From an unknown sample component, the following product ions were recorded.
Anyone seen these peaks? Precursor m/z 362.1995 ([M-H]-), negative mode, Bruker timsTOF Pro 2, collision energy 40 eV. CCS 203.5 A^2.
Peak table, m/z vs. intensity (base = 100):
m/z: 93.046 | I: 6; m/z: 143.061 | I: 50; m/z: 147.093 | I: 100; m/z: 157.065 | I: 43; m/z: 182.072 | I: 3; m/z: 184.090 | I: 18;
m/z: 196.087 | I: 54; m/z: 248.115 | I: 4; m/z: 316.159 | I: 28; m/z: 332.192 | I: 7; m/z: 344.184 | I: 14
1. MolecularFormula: C21H25N5O
2. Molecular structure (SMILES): OCCn1nc(-c2ccccc2)cc1NCc1ccc(N2CCCC2)nc1
